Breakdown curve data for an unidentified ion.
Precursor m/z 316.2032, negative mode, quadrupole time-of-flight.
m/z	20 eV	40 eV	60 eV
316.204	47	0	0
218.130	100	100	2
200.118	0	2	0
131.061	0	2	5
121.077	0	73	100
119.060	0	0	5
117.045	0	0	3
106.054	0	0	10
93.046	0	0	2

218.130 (C12H16N3O-) is most intense at low collision energy but is overtaken by 121.077 (C7H9N2-) at high collision energy.
What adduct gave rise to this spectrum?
[M-H]-
Top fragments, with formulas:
218.130 C12H16N3O-; 121.077 C7H9N2-; 106.054 C6H6N2-
What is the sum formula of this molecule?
C18H27N3O2
What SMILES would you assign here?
O=C(Nc1ncccc1CC)C1CCCN1C(=O)CC(C)(C)C
Title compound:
1-(3,3-dimethylbutanoyl)-N-(3-ethylpyridin-2-yl)pyrrolidine-2-carboxamide
